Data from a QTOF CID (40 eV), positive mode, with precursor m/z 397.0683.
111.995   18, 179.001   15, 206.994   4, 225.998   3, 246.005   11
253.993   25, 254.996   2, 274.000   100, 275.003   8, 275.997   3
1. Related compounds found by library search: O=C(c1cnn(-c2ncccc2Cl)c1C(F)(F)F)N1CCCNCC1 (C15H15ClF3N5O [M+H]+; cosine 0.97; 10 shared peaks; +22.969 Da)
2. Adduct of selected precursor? [M+H]+
3. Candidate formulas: C17H12ClF3N4O2 (+2.4 ppm), C18H13FN6S2 (-4.3 ppm), C11H13F5N2O8 (+4.6 ppm), C17H18ClN2O5P (-8.0 ppm), C17H17ClF4O2S (+9.2 ppm); 228 CHNOPSFCl formulas within 10 ppm
4. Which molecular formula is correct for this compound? C17H12ClF3N4O2
5. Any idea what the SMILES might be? COc1ccccc1NC(=O)c1cnn(-c2ncccc2Cl)c1C(F)(F)F
